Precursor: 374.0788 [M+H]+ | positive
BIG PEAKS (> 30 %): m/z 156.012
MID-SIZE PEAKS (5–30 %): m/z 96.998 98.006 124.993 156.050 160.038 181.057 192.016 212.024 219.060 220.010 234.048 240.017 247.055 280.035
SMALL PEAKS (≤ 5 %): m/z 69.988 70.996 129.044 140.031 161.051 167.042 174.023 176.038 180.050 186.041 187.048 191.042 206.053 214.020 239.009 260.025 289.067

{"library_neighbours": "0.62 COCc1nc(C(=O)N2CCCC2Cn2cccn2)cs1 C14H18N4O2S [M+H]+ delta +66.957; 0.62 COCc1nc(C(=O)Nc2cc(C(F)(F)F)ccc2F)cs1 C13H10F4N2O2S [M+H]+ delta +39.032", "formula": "C15H14F3N3O3S", "fragments": "181.057 C9H7F2N2+, 160.038 C9H6NO2+, 156.012 C6H6NO2S+, 98.006 C4H4NS+, 96.998 C4H3NS+", "smiles": "COCc1nc(C(=O)Nc2ccc(NC(C)=O)cc2C(F)(F)F)cs1", "name": "N-[4-acetamido-2-(trifluoromethyl)phenyl]-2-(methoxymethyl)-1,3-thiazole-4-carboxamide", "instrument": "Bruker timsTOF Pro 2", "collision_energy": "60 eV", "ccs": "185.3"}
